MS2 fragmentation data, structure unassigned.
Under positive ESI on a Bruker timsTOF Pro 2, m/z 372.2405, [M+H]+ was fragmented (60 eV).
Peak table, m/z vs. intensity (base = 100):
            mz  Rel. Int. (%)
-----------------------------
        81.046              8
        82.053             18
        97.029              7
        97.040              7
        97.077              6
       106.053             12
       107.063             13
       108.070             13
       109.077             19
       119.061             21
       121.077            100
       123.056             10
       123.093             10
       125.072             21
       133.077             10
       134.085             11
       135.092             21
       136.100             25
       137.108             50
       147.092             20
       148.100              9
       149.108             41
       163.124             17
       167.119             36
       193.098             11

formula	C20H29N5O2
smiles	CCn1ccnc1C1OCCC1C(=O)N1CCCC1c1c(C)nn(C)c1C
